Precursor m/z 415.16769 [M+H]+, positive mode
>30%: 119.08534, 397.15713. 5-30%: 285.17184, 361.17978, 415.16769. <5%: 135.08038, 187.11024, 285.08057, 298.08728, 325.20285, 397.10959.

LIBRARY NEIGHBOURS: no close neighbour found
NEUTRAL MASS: 414.1589
FORMULA: C19H28Cl2N4O2
FRAGMENTS: 397.15713 C19H27Cl2N4O+; 361.17978 C19H26ClN4O+; 285.17184 C16H21N4O+
SMILES: C(CCl)N(CCCl)c1ccc2c(c1)nc(CCCCCCC(=O)NO)n2C
NAME: Tinostamustine
INSTRUMENT: Orbitrap ID-X
COLLISION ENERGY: 30% (normalized)
